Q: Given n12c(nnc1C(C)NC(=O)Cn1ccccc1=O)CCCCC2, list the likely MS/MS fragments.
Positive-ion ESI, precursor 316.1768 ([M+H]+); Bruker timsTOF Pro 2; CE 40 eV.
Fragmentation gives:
80.0493 | 31 (C5H6N+)
96.0558 | 6 (C4H6N3+)
108.0446 | 69 (C6H6NO+)
109.0638 | 2
122.0713 | 14 (C6H8N3+)
136.0394 | 82 (C7H6NO2+)
138.1027 | 100 (C7H12N3+)
164.1187 | 60 (C9H14N3+)
181.1460 | 22 (C9H17N4+)
221.1413 | 6 (C11H17N4O+)
